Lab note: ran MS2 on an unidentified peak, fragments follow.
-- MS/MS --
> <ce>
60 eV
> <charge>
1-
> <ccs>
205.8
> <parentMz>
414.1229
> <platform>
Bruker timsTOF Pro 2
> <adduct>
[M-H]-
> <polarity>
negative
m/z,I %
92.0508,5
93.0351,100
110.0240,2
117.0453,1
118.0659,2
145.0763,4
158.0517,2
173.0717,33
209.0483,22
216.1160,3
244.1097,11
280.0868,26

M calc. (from [M-H]-): 414.1229 + 1.0073 = 415.1302 Da
Elemental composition C21H22ClN3O4 (+0.7 ppm, RDBE 12), picked from 174 formulas within 10 ppm.
Top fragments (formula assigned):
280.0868 C13H15ClN3O2-, loss of C8H6O2
244.1097 C13H14N3O2-, loss of C8H7ClO2
209.0483 C10H10ClN2O-, loss of C11H11NO3
173.0717 C10H9N2O-, loss of C11H12ClNO3
145.0763 C9H9N2-, loss of C12H12ClNO4
93.0351 C6H5O-, loss of C15H16ClN3O3
92.0508 C6H6N-, loss of C15H15ClN2O4
Structural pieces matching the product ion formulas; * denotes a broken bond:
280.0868 *NC(C)C(=O)Nc1ccc(N2CCCC2=O)c(Cl)c1
244.1097 *NC(C)C(=O)Nc1ccc(N2CCCC2=O)c(*)c1
209.0483 *Nc1ccc(N2CCCC2=O)c(Cl)c1
173.0717 *Nc1ccc(N2CCCC2=O)c(*)c1
The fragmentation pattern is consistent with CC(NC(=O)COc1ccccc1)C(=O)Nc1ccc(N2CCCC2=O)c(Cl)c1, formula C21H22ClN3O4.
